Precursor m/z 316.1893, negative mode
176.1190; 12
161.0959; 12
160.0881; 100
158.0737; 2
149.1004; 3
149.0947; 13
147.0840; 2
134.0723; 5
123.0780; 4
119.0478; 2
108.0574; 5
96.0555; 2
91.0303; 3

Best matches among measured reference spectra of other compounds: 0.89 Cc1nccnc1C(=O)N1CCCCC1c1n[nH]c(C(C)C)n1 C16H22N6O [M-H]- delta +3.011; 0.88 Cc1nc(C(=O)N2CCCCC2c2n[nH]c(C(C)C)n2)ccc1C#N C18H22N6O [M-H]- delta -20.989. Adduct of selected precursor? [M-H]-. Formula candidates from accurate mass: C15H23N7O (+0.5 ppm), C13H28N5O2P (-4.7 ppm), C15H28FN3OS (+9.0 ppm); 15 CHNOPSFCl formulas within 10 ppm. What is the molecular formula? C15H23N7O. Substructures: amide, piperidine. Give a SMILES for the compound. CCn1ncc(C(=O)N2CCCCC2c2n[nH]c(C(C)C)n2)n1. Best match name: 1-(2-ethyl-2H-1,2,3-triazole-4-carbonyl)-2-[5-(propan-2-yl)-1H-1,2,4-triazol-3-yl]piperidine. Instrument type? Bruker timsTOF Pro 2. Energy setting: 60 eV. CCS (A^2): 183.0.
